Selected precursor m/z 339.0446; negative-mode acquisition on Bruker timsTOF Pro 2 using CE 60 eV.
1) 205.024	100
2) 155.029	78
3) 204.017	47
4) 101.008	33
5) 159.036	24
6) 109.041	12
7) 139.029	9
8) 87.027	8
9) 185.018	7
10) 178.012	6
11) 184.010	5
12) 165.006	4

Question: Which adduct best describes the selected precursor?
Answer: [M-H]-
Question: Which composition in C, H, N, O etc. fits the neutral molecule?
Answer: C15H14F2N2OS2
Question: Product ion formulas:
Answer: 205.024 C10H6FN2S-, 204.017 C10H5FN2S-, 185.018 C10H5N2S-, 178.012 C9H5FNS-, 155.029 C6H7N2OS-, 101.008 C4H5OS-, 87.027 C4H7S-
Question: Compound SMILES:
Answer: Cc1cc(-c2csc(NC(=O)C3CCSC3)n2)c(F)cc1F
